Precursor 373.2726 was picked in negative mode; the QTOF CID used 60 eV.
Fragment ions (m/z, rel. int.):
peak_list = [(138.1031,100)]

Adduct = [M-H]-
Neutral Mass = 374.2794
Formula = C20H34N6O
Precursor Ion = C20H33N6O-
Fragments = 138.1031 C7H12N3-
Rdbe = 7
Smiles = CCC(NC(=O)Nc1cc(C(C)(C)C)nn1C(C)(C)C)c1cnn(CC)c1
